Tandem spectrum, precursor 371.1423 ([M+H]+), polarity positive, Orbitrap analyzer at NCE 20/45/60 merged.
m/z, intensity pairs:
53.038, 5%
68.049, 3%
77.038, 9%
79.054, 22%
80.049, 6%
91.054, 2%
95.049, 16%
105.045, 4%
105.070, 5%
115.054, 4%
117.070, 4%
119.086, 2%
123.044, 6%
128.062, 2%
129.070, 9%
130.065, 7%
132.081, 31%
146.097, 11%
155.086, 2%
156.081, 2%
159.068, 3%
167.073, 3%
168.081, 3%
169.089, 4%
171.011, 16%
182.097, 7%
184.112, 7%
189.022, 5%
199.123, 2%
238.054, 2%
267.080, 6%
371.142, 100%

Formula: C20H22N2O3S
Smiles: COc1ccccc1S(=O)(=O)NCC#CCN1CCc2ccccc2C1
